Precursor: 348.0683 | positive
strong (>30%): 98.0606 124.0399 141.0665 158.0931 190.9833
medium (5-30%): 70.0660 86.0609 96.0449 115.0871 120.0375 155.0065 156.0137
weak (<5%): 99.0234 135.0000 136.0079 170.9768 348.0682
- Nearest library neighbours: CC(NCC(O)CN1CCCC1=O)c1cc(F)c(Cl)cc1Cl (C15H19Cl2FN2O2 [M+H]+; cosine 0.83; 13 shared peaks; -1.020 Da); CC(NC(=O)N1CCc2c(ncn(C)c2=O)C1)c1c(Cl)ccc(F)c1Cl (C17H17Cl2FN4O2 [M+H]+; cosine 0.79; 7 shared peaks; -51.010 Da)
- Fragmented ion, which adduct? [M+H]+
- What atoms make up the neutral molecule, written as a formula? C14H16Cl2FN3O2
- Assign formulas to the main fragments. 190.9833 C8H6Cl2F+, 158.0931 C6H12N3O2+, 155.0065 C8H5ClF+, 141.0665 C6H9N2O2+, 124.0399 C6H6NO2+, 120.0375 C8H5F+, 115.0871 C5H11N2O+, 98.0606 C5H8NO+
- In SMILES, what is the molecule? CC(NC(=O)N1CCC(C(N)=O)C1)c1cc(F)c(Cl)cc1Cl
- MS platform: Bruker timsTOF Pro 2
- Which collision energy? stepped 20/40/60 eV
- Collision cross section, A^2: 174.7
